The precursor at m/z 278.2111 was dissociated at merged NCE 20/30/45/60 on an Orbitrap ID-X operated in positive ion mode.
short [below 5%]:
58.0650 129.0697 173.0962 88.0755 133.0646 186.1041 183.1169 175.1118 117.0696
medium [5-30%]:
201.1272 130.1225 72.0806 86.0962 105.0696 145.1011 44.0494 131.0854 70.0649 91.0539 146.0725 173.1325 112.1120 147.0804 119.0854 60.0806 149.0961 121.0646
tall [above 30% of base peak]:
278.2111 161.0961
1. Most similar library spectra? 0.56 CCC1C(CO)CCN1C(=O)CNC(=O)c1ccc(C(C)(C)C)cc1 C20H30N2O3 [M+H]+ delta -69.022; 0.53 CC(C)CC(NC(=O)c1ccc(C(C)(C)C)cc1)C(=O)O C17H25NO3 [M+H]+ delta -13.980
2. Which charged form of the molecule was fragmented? [M+H]+
3. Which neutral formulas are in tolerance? C17H27NO2 (-1.3 ppm), C12H28ClN5 (+1.8 ppm), C10H27N7S (-3.8 ppm), C10H24FN7O (+4.3 ppm)
4. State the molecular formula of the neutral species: C17H27NO2
5. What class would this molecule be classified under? Indanes
6. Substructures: alcohol; secondary amine; benzene ring
7. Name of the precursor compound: Zenidolol
8. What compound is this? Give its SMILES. Cc1ccc(OCC(O)C(C)NC(C)C)c2c1CCC2
